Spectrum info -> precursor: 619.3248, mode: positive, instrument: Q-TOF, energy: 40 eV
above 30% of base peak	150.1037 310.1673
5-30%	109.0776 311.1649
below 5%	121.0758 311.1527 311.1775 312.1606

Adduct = [2M+H]+
Formula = C17H19N5O
Fragments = 310.1673 C17H20N5O+; 150.1037 C8H12N3+; 109.0776 C6H9N2+
Smiles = c1(CN2CCc3c(ncn3C)C2)nnc(-c2ccc(C)cc2)o1
Name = 2-({1-methyl-1H,4H,5H,6H,7H-imidazo[4,5-c]pyridin-5-yl}methyl)-5-(4-methylphenyl)-1,3,4-oxadiazole
